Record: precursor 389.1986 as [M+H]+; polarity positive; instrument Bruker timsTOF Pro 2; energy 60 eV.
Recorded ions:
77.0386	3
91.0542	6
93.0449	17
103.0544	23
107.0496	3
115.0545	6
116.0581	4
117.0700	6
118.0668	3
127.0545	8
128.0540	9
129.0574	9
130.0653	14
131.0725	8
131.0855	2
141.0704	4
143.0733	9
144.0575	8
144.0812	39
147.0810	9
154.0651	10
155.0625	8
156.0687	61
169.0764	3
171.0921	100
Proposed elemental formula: C23H24N4O2. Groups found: phenol, urea, benzene ring, pyrazole. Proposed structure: CC(NC(=O)N1CC=C(c2ccc(O)cc2)CC1)c1ccccc1-n1cccn1.
